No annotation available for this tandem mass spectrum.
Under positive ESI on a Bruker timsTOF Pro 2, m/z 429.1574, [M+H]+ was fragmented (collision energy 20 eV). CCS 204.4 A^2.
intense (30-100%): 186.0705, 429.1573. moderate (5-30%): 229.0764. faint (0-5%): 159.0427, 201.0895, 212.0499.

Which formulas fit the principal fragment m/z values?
201.0895 C11H12F3+
Deduce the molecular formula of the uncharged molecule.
C19H23F3N4O2S
Which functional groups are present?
urea; benzene ring; trifluoromethyl
Any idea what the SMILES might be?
CCCC(NC(=O)Nc1nnc(C2CCOCC2)s1)c1cccc(C(F)(F)F)c1
